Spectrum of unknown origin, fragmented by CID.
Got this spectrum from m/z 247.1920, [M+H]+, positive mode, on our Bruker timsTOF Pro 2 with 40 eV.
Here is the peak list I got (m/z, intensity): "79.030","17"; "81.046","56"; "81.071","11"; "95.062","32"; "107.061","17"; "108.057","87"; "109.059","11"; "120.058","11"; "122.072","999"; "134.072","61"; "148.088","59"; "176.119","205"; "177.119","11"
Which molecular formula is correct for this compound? C14H22N4
Give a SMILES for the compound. c1cnc(N2CCCC(N3CCCC3)CC2)cn1
